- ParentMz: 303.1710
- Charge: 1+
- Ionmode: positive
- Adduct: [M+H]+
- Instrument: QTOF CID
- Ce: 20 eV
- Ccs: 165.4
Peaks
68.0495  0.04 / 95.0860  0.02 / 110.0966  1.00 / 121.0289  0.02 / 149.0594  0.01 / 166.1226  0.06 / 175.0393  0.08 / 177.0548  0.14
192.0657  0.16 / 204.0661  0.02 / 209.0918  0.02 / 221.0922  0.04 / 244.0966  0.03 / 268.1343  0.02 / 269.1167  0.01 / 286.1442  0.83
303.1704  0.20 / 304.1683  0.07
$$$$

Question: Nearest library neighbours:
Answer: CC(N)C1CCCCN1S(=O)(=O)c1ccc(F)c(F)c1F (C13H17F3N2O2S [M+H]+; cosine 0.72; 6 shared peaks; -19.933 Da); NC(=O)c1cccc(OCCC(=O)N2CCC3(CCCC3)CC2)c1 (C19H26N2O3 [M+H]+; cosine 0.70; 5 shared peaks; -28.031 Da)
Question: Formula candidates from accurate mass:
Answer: C8H24FN6O3P (+1.9 ppm), C17H22N2O3 (+2.3 ppm), C12H22F4N2O2 (+6.6 ppm); 21 CHNOPSFCl formulas within 10 ppm
Question: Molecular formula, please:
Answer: C17H22N2O3
Question: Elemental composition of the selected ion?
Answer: C17H23N2O3+
Question: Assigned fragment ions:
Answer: 286.1442 C17H20NO3+; 192.0657 C10H10NO3+; 110.0966 C7H12N+
Question: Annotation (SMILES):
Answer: CC1(C)C2CN(C(=O)CCOc3cccc(C(N)=O)c3)CC21
Question: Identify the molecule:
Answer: 3-(3-{6,6-dimethyl-3-azabicyclo[3.1.0]hexan-3-yl}-3-oxopropoxy)benzamide
